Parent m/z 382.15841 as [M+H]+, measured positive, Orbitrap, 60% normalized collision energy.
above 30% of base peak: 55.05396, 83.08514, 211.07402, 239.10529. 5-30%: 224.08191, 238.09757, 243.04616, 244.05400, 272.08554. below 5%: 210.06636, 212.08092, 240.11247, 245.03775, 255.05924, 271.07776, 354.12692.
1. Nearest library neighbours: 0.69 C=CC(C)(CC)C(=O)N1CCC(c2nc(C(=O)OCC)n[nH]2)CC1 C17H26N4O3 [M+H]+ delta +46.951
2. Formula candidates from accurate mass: C21H23N3O2S (+0.1 ppm), C15H29Cl2N5S (-2.5 ppm), C12H23F4N3O6 (-3.1 ppm), C9H26F2N7O3PS (-3.2 ppm), C19H28NO3PS (-4.2 ppm); 50 CHNOPSFCl formulas within 5 ppm
3. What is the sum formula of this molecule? C21H23N3O2S
4. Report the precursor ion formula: C21H24N3O2S+
5. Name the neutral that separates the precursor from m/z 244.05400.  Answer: C9H14O
6. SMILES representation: CCN1C(=O)c2cccnc2Sc2cc(NC(=O)C3CCCCC3)ccc21
7. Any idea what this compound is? N-(6-ETHYL-5-OXO-5,6-DIHYDROPYRIDO[2,3-B][1,5]BENZOTHIAZEPIN-9-YL)CYCLOHEXANECARBOXAMIDE
